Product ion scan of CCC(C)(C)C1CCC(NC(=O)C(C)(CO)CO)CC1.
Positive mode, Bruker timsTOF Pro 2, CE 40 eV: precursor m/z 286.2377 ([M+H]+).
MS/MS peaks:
69.0698	17
71.0494	47
71.0858	37
83.0855	49
86.0596	16
89.0601	27
95.0853	7
97.1012	100
99.0443	35
116.0710	46
170.1902	16
268.2269	5
CCS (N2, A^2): 179.5
